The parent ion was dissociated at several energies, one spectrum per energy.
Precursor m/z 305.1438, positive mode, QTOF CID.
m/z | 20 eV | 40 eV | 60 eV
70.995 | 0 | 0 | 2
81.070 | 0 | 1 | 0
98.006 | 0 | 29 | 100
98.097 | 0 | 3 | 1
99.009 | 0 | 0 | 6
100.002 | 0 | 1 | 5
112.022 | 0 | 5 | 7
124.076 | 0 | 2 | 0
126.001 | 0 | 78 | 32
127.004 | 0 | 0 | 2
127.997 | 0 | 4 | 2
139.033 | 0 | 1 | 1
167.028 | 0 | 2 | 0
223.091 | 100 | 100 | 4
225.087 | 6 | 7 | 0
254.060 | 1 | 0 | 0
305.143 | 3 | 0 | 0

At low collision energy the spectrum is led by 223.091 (C11H15N2OS+); at high energy, 98.006 (C4H4NS+) takes over.
Determine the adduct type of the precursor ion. [M+H]+
Main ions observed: 223.091 C11H15N2OS+, 126.001 C5H4NOS+, 98.006 C4H4NS+
Top-ranked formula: C15H20N4OS
Suggested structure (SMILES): Cc1cnn(CC2CCCCN2C(=O)c2cnc(C)s2)c1
